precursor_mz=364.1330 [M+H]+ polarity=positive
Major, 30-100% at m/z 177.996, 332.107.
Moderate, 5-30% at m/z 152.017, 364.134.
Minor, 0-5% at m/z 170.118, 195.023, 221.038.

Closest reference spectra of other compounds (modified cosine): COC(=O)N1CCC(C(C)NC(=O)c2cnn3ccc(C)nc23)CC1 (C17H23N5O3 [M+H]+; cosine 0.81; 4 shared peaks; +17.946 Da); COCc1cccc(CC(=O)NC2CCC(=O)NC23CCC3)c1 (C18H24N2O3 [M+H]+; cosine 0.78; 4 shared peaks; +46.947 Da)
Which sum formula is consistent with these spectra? C17H21N3O4S
What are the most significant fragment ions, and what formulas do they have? 332.107 C16H18N3O3S+, 177.996 C8H4NO2S+, 170.118 C9H16NO2+, 152.017 C7H6NOS+
Q: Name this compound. methyl 4-(1-{[2-(furan-2-yl)-1,3-thiazol-5-yl]formamido}ethyl)piperidine-1-carboxylate
Enter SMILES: COC(=O)N1CCC(C(C)NC(=O)c2cnc(-c3ccco3)s2)CC1
Instrument: Bruker timsTOF Pro 2
CE: 20 eV
Collision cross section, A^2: 184.9
